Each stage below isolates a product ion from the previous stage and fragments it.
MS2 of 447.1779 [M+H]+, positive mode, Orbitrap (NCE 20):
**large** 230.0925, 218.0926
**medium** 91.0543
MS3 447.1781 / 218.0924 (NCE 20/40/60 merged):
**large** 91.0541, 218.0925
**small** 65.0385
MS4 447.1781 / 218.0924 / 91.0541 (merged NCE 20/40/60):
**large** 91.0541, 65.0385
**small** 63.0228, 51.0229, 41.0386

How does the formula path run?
C23H23N6O4+, minus C12H11N3O2 gives C11H12N3O2+, minus C4H5N3O2 gives C7H7+
formula: C23H22N6O4
smiles: Nc1c(Cc2c(N)n(Cc3ccccc3)c(=O)[nH]c2=O)c(=O)[nH]c(=O)n1Cc1ccccc1
